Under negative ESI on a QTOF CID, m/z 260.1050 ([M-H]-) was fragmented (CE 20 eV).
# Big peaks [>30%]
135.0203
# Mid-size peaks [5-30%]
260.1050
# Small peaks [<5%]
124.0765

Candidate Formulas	C13H15N3O3 (+3.6 ppm), C11H17F2N3S (+4.4 ppm), C10H19ClF3NO (+5.9 ppm), C9H19F3NO2P (+6.6 ppm); 15 CHNOPSFCl formulas within 10 ppm
Formula	C13H15N3O3
Fragments	135.0203 C6H3N2O2-
Groups	amide; pyridine
Smiles	CCC(C)c1cc(C(=O)Nc2ncccc2O)on1
